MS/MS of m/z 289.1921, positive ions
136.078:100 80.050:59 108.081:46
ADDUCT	[M+H-NH3]+
FORMULA	C17H27N3O2
FRAGMENTS	136.078 C8H10NO+, 108.081 C7H10N+, 80.050 C5H6N+
SMILES	CC(C)c1[nH]ccc1C(=O)NC(CC(N)=O)C1CCCCC1
INSTRUMENT	Bruker timsTOF Pro 2
COLLISION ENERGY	40 eV
CCS	171.6
